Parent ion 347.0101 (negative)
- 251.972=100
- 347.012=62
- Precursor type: [M-H]-
- Formula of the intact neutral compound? C15H10Cl2N4O2
- Peak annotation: 251.972 C10H4Cl2N3O-
- Substructures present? amide, benzene ring, pyridine, pyrazole, aryl chloride
- SMILES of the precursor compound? O=C(Nc1cc(-c2cc(Cl)cc(Cl)c2)[nH]n1)c1cccc(=O)[nH]1
- Name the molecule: N-[5-(3,5-dichlorophenyl)-1H-pyrazol-3-yl]-6-oxo-1,6-dihydropyridine-2-carboxamide
- Instrument: Bruker timsTOF Pro 2
- Energy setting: stepped 20/40/60 eV
- Collision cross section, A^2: 178.8
